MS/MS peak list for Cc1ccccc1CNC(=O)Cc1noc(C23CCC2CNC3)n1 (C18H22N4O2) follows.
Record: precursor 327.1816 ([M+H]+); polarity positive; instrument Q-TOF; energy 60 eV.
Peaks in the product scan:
Product m/z Abundance   annotation
77.039      27          C6H5+
79.055      21          C6H7+
103.055     19          C8H7+
105.070     100         C8H9+
Collision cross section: 172.5
